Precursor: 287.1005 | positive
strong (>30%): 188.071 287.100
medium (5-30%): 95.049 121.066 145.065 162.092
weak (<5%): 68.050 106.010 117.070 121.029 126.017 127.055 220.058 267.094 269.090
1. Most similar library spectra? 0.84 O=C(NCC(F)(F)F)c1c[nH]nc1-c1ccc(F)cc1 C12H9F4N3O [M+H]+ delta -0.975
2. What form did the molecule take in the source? [M+H]+
3. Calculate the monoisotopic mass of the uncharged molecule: 286.0929
4. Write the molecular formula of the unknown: C13H13F3N2O2
5. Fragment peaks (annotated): 188.071 C11H10NO2+, 162.092 C10H12NO+, 145.065 C10H9O+
6. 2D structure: FC(F)(F)CNC(=O)c1ccc(OCCCC#N)cc1
7. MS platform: Bruker timsTOF Pro 2
8. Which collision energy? 20 eV
9. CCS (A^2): 162.5
